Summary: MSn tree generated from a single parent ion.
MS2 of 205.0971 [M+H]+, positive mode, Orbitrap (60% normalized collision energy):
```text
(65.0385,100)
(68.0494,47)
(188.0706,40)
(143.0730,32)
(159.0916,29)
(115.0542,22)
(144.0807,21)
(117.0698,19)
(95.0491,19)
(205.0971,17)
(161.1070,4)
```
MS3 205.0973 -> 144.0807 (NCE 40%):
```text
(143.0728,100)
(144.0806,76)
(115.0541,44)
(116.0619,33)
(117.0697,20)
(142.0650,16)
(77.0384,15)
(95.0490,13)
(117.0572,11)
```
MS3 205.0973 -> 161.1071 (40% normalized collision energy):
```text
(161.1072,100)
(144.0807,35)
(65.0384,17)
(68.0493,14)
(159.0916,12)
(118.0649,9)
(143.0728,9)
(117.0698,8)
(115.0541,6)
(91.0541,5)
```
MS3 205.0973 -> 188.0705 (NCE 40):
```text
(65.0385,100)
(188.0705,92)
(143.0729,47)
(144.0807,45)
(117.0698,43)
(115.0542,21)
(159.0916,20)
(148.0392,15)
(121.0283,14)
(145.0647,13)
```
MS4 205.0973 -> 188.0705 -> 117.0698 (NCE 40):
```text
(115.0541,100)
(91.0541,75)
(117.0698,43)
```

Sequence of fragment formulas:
C11H13N2O2+ -(CH3NO2)-> C10H10N+
C11H13N2O2+ -(CO2)-> C10H13N2+
C11H13N2O2+ -(H3N)-> C11H10NO2+
- State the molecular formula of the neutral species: C11H12N2O2
- What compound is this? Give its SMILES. O=C(O)c1ccc(NC2=NCCC2)cc1
